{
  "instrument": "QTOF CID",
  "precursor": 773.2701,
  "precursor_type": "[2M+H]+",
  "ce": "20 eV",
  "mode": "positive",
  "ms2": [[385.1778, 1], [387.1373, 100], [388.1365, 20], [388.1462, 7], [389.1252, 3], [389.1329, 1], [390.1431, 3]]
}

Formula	C20H22N2O4S
Precursor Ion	C40H45N4O8S2+
